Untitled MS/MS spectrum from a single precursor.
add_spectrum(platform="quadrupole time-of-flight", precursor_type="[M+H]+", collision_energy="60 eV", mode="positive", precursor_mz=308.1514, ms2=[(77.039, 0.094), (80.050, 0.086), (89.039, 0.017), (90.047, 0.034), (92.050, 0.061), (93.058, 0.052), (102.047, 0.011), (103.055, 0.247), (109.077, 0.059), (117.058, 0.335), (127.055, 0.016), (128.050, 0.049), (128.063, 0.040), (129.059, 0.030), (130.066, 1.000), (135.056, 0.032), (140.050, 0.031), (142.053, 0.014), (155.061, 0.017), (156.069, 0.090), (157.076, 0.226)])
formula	C17H17N5O
smiles	O=C(NCc1cccnc1)NCc1ccccc1-n1cccn1
name	1-{[2-(1H-pyrazol-1-yl)phenyl]methyl}-3-[(pyridin-3-yl)methyl]urea
